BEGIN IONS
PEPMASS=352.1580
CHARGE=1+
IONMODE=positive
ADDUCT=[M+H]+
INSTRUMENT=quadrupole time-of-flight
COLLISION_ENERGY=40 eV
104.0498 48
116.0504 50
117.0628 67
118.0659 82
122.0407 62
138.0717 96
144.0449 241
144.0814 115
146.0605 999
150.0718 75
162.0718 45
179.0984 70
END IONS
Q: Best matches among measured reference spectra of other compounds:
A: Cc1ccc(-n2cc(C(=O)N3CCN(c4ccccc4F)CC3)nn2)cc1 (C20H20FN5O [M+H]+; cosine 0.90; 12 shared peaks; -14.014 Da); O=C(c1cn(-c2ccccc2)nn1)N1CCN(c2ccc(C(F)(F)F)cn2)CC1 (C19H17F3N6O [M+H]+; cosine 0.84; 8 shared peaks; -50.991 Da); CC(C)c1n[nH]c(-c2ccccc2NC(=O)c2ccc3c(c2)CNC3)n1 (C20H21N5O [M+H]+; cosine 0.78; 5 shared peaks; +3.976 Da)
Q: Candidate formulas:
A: C16H27F2NOS2 (+1.5 ppm), C19H18FN5O (+3.4 ppm), C13H23F2N5O2S (-9.5 ppm); 51 CHNOPSFCl formulas within 10 ppm
Q: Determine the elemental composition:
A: C19H18FN5O
Q: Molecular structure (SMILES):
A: O=C(c1cn(-c2ccccc2)nn1)N1CCN(c2ccccc2F)CC1
